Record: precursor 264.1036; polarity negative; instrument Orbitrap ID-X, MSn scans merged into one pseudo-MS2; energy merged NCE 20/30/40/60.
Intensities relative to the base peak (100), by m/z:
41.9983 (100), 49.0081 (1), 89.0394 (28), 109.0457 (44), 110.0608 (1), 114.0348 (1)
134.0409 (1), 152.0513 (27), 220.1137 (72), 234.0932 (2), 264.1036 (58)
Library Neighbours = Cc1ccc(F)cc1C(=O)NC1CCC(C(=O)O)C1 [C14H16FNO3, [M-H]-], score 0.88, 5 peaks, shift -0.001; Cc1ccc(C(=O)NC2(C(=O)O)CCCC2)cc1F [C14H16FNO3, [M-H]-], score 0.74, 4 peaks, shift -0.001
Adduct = [M-H]-
Formula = C14H16FNO3
Diagnostic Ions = 41.9983 = cyanate
Smiles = Cc1ccc(C(=O)N2CCC(C)(C(=O)O)C2)cc1F
